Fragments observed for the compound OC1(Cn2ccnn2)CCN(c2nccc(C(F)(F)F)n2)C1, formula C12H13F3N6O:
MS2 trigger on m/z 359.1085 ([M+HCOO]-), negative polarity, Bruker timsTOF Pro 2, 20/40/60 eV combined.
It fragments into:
68.0246 / 5; 77.0146 / 3; 114.0098 / 4; 154.0220 / 3; 175.0496 / 23; 187.0655 / 5; 202.0251 / 6; 202.0611 / 4; 230.0543 / 100; 285.0702 / 3; 313.1045 / 25; 359.1121 / 11.
CCS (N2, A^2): 178.2
